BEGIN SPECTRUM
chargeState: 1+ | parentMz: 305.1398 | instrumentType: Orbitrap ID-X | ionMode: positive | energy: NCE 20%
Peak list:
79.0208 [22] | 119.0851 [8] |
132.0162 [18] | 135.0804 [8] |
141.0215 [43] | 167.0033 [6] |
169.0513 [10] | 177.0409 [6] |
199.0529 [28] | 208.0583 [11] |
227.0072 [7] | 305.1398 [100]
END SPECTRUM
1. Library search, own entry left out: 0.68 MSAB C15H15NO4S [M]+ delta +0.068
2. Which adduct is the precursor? [M+H]+
3. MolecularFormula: C18H16N4O
4. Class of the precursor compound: Furans / Diphenylfurans
5. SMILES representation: C(=N)(N)c1ccc(-c2ccc(-c3ccc(C(=N)N)cc3)o2)cc1
6. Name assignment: Furamidine
